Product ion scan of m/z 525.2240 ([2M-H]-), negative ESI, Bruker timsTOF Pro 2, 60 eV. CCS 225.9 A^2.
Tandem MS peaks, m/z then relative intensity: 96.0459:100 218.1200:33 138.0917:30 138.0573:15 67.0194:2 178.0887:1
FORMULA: C14H17NO4
GROUPS: carboxylic acid, amide, furan
SMILES: O=C(CC1=CCCCC1)NCc1ccc(C(=O)O)o1
